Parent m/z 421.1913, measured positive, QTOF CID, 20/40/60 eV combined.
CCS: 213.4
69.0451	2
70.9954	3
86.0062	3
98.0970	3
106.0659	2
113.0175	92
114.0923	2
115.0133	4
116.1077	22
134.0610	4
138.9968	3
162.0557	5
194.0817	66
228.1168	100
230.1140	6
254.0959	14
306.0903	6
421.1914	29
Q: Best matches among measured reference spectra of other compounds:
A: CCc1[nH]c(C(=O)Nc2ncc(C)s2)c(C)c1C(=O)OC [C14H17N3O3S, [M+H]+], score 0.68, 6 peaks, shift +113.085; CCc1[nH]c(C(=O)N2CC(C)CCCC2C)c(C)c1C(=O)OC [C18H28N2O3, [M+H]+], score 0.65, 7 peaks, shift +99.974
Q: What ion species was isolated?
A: [M+H]+
Q: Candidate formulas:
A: C20H28N4O4S (+2.1 ppm), C11H27F3N10S2 (+6.3 ppm), C16H32Cl2F2N4O2 (-7.2 ppm), C25H25F5 (-8.6 ppm); 145 CHNOPSFCl formulas within 10 ppm
Q: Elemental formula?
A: C20H28N4O4S
Q: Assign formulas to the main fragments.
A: 228.1168 C10H18N3OS+; 194.0817 C10H12NO3+; 113.0175 C4H5N2S+
Q: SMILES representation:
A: CCc1[nH]c(C(=O)Nc2nc(CN3CC(C)OC(C)C3)cs2)c(C)c1C(=O)OC
